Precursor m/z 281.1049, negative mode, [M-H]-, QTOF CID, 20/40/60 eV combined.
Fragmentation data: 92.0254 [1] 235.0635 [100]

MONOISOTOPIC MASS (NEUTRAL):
282.1117
Possible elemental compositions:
C15H14N4O2 (+1.8 ppm), C11H22O6S (-5.4 ppm), C7H19ClN8S (-7.1 ppm), C12H20F2O3S (+7.3 ppm); 25 CHNOPSFCl formulas within 10 ppm
Identify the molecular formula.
C15H14N4O2
Total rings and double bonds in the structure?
11
Which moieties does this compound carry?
carbamate; benzene ring; imidazole; pyrimidine
Compound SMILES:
c12ncccn1c(NC(=O)OCC)c(-c1ccccc1)n2
